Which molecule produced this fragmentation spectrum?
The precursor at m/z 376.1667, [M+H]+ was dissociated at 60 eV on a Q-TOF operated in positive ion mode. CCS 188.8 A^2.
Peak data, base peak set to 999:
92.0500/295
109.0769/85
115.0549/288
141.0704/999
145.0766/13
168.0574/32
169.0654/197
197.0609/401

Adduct [M+H]+ -> M = 376.1667 - 1.0073 = 375.1594 Da
Note: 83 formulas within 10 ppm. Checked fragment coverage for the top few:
C19H22FN3O4 0.0 ppm, 100%
C15H21N9OS +1.2 ppm, 100%
C20H26NO4P -1.4 ppm, 100%
C22H21N3O3 +3.0 ppm, 100%
C12H19F2N9O3 +4.1 ppm, 100%
Coverage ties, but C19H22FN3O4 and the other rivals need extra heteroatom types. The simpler C22H21N3O3 is right (+3.0 ppm; RDBE 14).
Identify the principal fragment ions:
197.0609 C13H9O2+, loss of C9H13N3O
169.0654 C12H9O+, loss of C10H13N3O2
141.0704 C11H9+, loss of C11H13N3O3
109.0769 C6H9N2+, loss of C16H13NO3
92.0500 C6H6N+, loss of C16H16N2O3
Conclusion: 3-[(3-phenoxyphenyl)formamido]-N-[(pyridin-2-yl)methyl]propanamide, C22H21N3O3, c1ccc(Oc2cccc(C(=O)NCCC(=O)NCc3ccccn3)c2)cc1.
